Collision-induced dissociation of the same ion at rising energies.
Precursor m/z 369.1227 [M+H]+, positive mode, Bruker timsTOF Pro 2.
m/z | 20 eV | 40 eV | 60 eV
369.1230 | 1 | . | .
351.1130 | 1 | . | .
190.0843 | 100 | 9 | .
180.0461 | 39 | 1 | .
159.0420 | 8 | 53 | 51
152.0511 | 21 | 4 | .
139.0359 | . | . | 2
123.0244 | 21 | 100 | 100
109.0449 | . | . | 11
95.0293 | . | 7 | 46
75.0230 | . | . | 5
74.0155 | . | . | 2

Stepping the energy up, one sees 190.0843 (C9H11F3N+) lose its lead to 123.0244 (C7H4FO+).
Fragments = 190.0843 C9H11F3N+; 180.0461 C9H7FNO2+; 159.0420 C8H6F3+; 152.0511 C8H7FNO+; 123.0244 C7H4FO+; 109.0449 C7H6F+; 95.0293 C6H4F+
Formula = C18H16F4N2O2
Smiles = FC(F)(F)c1ccc(CN(C)C(=O)CNC(=O)c2ccc(F)cc2)cc1
Name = 2-[(4-fluorophenyl)formamido]-N-methyl-N-{[4-(trifluoromethyl)phenyl]methyl}acetamide
